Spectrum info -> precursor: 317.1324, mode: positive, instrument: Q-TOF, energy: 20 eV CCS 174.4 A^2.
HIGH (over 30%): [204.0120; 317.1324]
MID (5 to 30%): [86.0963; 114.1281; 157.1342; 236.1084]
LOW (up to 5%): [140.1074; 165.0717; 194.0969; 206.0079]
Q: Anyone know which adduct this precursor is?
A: [M+H]+
Q: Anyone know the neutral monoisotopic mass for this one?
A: 316.1245
Q: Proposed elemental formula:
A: C17H20N2O2S
Q: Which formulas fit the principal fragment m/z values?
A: 204.0120 C10H6NO2S+; 140.1074 C8H14NO+; 114.1281 C7H16N+; 86.0963 C5H12N+
Q: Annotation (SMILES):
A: CCC1CCCCN1C(=O)c1ccc(-c2cccs2)[nH]c1=O
Q: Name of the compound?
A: 3-(2-ethylpiperidine-1-carbonyl)-6-(thiophen-2-yl)-1,2-dihydropyridin-2-one
